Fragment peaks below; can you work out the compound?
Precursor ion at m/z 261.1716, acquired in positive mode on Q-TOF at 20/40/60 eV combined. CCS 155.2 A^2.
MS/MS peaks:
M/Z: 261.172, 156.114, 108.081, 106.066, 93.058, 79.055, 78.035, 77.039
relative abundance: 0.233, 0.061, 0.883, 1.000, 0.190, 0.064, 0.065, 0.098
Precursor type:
[M+H]+
Empirical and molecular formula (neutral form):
C14H20N4O
What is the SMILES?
Cc1ncccc1CN1CCC2C(C1)NC(=O)N2C
